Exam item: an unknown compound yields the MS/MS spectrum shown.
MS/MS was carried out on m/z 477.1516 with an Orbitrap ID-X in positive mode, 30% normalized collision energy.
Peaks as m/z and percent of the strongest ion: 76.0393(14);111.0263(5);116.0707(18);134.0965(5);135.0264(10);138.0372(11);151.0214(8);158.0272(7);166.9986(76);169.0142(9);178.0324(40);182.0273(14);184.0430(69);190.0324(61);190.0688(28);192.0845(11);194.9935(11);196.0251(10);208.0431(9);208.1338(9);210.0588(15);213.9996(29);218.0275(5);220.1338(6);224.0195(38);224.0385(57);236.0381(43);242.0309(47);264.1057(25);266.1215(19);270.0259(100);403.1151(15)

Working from [M+H]+: M = 477.1516 - 1.0073 = 476.1443 Da.
Candidate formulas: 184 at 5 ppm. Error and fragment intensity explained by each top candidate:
C12H24F3N10O3PS 0.0 ppm, 83%
C15H21F5N6O6 +0.1 ppm, 84%
C21H22F2N6O3S +0.2 ppm, 97%
C23H28N2O5S2 +0.8 ppm, 95%
C22H26FN4O3PS -0.8 ppm, 85%
Candidate C23H28N2O5S2 preferred (+0.8 ppm, RDBE 11); candidates such as C21H22F2N6O3S achieve the same coverage only with more heteroatom kinds.
Fragment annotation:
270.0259 C11H12NO3S2+, loss of C12H17NO2
242.0309 C10H12NO2S2+, loss of C13H17NO3
236.0381 C11H10NO3S+, loss of C12H19NO2S
224.0385 C10H10NO3S+, loss of C13H19NO2S
190.0324 C10H8NOS+, loss of C13H21NO4S
184.0430 C8H10NO2S+, loss of C15H19NO3S
166.9986 C8H7S2+, loss of C15H22N2O5
Fragmentation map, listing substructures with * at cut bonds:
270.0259 *C1CSC(c2cccs2)CN(CC(=O)O)C1=O
184.0430 *C(CN(*)CC(=O)O)c1cccs1
Output: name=Temocapril; formula=C23H28N2O5S2; smiles=CCOC(=O)C(CCc1ccccc1)NC1CSC(c2cccs2)CN(CC(=O)O)C1=O
Stereoisomers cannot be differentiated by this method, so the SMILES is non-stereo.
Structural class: Amino acids, peptides, and analogues
